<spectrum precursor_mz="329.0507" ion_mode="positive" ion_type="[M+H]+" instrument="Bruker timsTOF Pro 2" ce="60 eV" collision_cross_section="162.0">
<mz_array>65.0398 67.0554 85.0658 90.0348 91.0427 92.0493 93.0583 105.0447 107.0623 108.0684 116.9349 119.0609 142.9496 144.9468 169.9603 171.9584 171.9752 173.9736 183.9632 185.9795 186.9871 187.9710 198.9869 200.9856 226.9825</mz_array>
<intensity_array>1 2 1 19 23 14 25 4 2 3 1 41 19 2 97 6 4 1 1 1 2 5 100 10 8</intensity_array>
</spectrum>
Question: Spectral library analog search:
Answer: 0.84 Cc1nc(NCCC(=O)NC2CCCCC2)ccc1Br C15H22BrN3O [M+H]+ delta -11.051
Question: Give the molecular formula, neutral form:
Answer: C13H17BrN2O3
Question: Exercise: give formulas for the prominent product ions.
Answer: 198.9869 C7H8BrN2+; 169.9603 C6H5BrN+; 119.0609 C7H7N2+
Question: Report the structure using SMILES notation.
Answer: Cc1ccnc(NC(=O)COCC2CCCO2)c1Br
